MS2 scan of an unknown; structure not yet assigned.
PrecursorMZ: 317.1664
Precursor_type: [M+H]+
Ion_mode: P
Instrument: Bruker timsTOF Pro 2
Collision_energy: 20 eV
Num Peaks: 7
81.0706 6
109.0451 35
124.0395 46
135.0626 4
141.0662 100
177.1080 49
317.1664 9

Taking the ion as [M+H]+, the neutral mass is 317.1664 - 1.0073 = 316.1591 Da.
Formula: C18H21FN2O2, +1.3 ppm, RDBE 9 (one of 34 candidates at 10 ppm).
My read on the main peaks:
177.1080 C12H14F+, loss of C6H8N2O2
141.0662 C6H9N2O2+, loss of C12H13F
135.0626 C9H8F+, loss of C9H14N2O2
124.0395 C6H6NO2+, loss of C12H16FN
109.0451 C7H6F+, loss of C11H16N2O2; fluorobenzyl
81.0706 C6H9+, loss of C12H13FN2O2
Putative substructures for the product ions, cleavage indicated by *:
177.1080 *C(c1ccccc1F)C1CCCC1
141.0662 *NC(=O)Cc1cc(C)on1
124.0395 *C(=O)Cc1cc(C)on1
109.0451 *C(*)c1ccccc1F
We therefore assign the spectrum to Cc1cc(CC(=O)NC(c2ccccc2F)C2CCCC2)no1, a compound of formula C18H21FN2O2.
